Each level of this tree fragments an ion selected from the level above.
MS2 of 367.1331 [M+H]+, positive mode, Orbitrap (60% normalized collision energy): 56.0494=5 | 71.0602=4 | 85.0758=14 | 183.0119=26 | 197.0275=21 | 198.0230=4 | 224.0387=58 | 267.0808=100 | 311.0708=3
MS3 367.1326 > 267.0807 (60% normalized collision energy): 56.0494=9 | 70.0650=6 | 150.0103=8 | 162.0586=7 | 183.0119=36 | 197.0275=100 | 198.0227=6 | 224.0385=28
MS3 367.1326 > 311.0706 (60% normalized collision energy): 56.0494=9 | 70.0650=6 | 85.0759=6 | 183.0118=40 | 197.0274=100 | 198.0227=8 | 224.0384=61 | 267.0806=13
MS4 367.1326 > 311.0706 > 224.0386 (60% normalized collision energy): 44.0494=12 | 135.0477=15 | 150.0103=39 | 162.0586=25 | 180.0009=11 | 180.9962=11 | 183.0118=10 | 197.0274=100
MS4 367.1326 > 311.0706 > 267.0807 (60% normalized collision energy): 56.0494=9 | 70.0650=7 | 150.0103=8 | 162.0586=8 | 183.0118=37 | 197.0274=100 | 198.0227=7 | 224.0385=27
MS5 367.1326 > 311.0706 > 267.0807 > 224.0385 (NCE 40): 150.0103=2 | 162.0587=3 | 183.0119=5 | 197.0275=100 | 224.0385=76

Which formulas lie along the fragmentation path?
C17H21ClFN4O2+ -(C5H8O2)-> C12H13ClFN4+
C17H21ClFN4O2+ -(C4H8)-> C13H13ClFN4O2+ -(C3H5NO2)-> C10H8ClFN3+
C17H21ClFN4O2+ -(C4H8)-> C13H13ClFN4O2+ -(CO2)-> C12H13ClFN4+ -(C2H5N)-> C10H8ClFN3+
What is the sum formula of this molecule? C17H20ClFN4O2
Q: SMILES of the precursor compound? CC(C)(C)OC(=O)N1CCN(c2ncnc3c(F)cc(Cl)cc23)CC1
